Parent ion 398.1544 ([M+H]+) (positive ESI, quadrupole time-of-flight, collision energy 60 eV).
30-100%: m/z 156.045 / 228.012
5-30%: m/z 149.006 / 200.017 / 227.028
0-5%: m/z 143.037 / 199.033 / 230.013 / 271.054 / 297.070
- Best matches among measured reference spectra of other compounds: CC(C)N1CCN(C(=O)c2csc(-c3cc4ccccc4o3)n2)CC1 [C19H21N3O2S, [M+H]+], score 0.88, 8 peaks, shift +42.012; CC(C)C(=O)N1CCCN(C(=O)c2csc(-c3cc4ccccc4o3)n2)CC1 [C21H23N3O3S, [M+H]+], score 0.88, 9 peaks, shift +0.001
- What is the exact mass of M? 397.1460
- Proposed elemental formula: C21H23N3O3S
- Fragment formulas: 228.012 C12H6NO2S+; 227.028 C12H7N2OS+; 200.017 C11H6NOS+
- 2D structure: O=C(c1csc(-c2cc3ccccc3o2)n1)N1CCN(CC2CCCO2)CC1
